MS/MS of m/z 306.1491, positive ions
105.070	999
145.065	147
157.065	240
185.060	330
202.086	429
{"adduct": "[M+H]+", "formula": "C20H19NO2", "fragments": "202.086 C12H12NO2+; 185.060 C12H9O2+; 105.070 C8H9+", "rdbe": "12", "smiles": "CC(NC(=O)COc1cccc2ccccc12)c1ccccc1", "instrument": "Orbitrap ID-X", "collision_energy": "NCE 20"}
